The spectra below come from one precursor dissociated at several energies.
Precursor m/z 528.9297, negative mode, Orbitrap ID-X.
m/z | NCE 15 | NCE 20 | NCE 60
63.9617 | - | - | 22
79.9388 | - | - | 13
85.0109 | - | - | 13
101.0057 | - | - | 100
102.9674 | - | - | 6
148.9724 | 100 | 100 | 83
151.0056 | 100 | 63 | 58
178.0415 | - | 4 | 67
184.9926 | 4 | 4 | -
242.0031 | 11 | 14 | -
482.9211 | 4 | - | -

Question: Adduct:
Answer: [M+HCOO]-
Question: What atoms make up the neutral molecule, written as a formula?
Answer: C18H14BrClN2O3S2
Question: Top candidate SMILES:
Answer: O=C(N=C1SC2CS(=O)(=O)CC2N1c1ccc(Cl)cc1)c1ccc(Br)cc1
Question: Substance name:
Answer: 4-bromo-N-(3-(4-chlorophenyl)-5,5-dioxidotetrahydrothieno[3,4-d][1,3]thiazol-2(3H)-ylidene)benzamide
